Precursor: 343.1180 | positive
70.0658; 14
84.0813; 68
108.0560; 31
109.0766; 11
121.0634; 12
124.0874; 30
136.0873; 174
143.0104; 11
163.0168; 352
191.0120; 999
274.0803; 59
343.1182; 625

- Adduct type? [M+H]+
- Neutral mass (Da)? 342.1104
- What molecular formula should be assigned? C15H14F4N4O
- In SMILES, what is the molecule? O=C(c1cccc(C(F)(F)F)c1F)N1CCCCC1c1nc[nH]n1
- Which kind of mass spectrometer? Bruker timsTOF Pro 2
- Which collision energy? stepped 20/40/60 eV
- CCS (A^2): 174.8
